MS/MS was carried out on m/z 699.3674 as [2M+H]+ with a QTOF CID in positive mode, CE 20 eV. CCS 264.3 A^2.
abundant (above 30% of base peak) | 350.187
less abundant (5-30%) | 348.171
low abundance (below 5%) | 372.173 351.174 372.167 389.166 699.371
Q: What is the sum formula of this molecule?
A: C21H23N3O2
Q: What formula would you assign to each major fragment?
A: 350.187 C21H24N3O2+; 348.171 C21H22N3O2+
